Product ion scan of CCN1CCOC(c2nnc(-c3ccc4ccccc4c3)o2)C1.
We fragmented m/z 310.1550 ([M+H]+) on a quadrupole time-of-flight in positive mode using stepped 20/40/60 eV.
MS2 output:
strong (>30%): 310.156 [C18H20N3O2+] 100.076 [C5H10NO+]
medium (5-30%): 114.092 [C6H12NO+] 84.081 [C5H10N+] 72.081 [C4H10N+] 127.055 [C10H7+] 223.087 [C14H11N2O+]
weak (<5%): 86.096 [C5H12N+] 155.049 153.058
CCS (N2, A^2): 185.0
